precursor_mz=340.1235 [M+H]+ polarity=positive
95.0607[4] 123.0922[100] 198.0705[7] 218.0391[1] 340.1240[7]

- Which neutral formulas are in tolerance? C14H18FN5O2S (-0.9 ppm), C17H17N5OS (+2.5 ppm), C8H21Cl2F2N7O (+2.8 ppm), C12H17F4N5S (+6.3 ppm); 64 CHNOPSFCl formulas within 10 ppm
- From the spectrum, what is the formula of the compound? C17H17N5OS
- Fragment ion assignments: 123.0922 C7H11N2+, 95.0607 C5H7N2+
- Structure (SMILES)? CCn1nccc1CCSc1nnc(-c2c[nH]c3ccccc23)o1
- Which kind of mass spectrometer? Bruker timsTOF Pro 2
- Which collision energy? 20 eV
- Collision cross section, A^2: 181.2
